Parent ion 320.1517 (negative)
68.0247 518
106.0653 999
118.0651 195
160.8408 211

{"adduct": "[M-H]-", "candidate_formulas": "C18H19N5O (+0.1 ppm), C14H24FNO6 (+0.7 ppm), C10H23N7O3S (+2.1 ppm), C17H23NO5 (+4.2 ppm); 13 CHNOPSFCl formulas within 5 ppm", "formula": "C18H19N5O", "rdbe": "12", "smiles": "Cc1cccc(NC(=O)NC(Cn2nccn2)c2ccccc2)c1", "instrument": "Orbitrap ID-X", "collision_energy": "20% (normalized)"}
